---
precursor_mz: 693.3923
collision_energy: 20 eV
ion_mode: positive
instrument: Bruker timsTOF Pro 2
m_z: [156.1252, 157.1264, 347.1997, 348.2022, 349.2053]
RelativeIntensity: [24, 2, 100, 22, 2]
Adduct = [2M+H]+
Formula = C17H23FN6O
Fragments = 156.1252 C6H14N5+
Groups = urea; benzene ring; aryl fluoride
Smiles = CCCCn1nnnc1CNC(=O)NCC1(c2cccc(F)c2)CC1
